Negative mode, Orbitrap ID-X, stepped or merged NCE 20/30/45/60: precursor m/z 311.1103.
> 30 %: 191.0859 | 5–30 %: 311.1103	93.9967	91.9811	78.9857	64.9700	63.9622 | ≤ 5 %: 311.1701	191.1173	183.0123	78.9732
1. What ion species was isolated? [M-H]-
2. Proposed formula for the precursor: C11H23N2O4S2-
3. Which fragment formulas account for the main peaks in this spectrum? 191.0859 C7H15N2O2S-, 93.9967 CH4NO2S-, 91.9811 CH2NO2S-, 78.9857 CH3O2S-, 64.9700 HO2S-, 63.9622 O2S-
4. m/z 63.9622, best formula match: O2S-
5. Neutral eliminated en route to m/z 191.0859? C4H8O2S
6. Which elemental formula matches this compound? C11H24N2O4S2
7. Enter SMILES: CCCCS(=O)(=O)N1CCCCC1CNS(C)(=O)=O
